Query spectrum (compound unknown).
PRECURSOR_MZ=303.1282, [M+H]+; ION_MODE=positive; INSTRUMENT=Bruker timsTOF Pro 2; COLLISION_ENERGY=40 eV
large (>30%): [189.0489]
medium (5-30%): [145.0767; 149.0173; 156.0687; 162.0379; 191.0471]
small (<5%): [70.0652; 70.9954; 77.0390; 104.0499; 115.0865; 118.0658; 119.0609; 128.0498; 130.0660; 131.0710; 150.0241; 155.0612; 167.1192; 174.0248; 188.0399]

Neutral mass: 302.1201. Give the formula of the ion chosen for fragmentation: C15H19N4OS+. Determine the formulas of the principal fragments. 189.0489 C10H9N2S+, 150.0241 C7H6N2S+, 149.0173 C7H5N2S+. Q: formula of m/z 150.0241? C7H6N2S+. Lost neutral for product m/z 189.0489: C5H10N2O. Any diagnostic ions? 70.0652 = pyrrolinium (proline/pyrrolidine immonium). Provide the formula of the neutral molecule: C15H18N4OS. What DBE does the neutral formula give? 9. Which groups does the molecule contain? amide, tertiary amine, aniline nitrogen, benzene ring, pyrrolidine, thiazole. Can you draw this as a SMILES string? NC(=O)C1CCCN1Cc1csc(Nc2ccccc2)n1. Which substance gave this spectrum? 1-{[2-(phenylamino)-1,3-thiazol-4-yl]methyl}pyrrolidine-2-carboxamide.
